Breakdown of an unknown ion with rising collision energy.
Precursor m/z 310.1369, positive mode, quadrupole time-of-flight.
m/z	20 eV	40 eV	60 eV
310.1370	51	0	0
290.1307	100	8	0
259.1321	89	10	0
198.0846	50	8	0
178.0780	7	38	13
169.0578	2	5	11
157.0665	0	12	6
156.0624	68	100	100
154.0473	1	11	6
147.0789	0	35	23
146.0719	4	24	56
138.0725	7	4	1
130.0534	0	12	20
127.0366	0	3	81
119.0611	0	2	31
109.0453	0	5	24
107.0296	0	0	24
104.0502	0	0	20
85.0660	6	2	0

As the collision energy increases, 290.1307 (C15H17FN3O2+) gives way to 156.0624 (C8H8F2N+) as the dominant ion.
State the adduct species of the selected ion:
[M+H]+
Peak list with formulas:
290.1307 C15H17FN3O2+; 259.1321 C14H17N3O2+; 198.0846 C9H10F2N3+; 178.0780 C9H9FN3+; 156.0624 C8H8F2N+; 154.0473 C8H6F2N+; 127.0366 C7H5F2+; 109.0453 C7H6F+
Neutral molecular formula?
C15H17F2N3O2
Connectivity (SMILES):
FC(F)c1cccc(NCc2noc(C3CCOCC3)n2)c1
